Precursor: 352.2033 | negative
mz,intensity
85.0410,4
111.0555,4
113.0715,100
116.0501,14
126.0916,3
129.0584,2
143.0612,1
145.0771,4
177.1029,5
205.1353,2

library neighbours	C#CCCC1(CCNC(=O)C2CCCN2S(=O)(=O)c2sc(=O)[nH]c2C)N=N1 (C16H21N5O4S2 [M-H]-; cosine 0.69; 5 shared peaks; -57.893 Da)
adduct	[M-H]-
candidate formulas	C21H27N3O2 (+0.7 ppm), C16H33FNO4P (-7.2 ppm), C13H28FN5O5 (+8.9 ppm); 30 CHNOPSFCl formulas within 10 ppm
formula	C21H27N3O2
groups	amide, benzene ring, indole, pyrrolidine
smiles	O=C(NCc1cc2ccccc2[nH]1)C1CCCN1C(=O)C1CCCCC1
name	1-cyclohexanecarbonyl-N-[(1H-indol-2-yl)methyl]pyrrolidine-2-carboxamide
instrument	Bruker timsTOF Pro 2
collision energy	60 eV
ccs	187.1
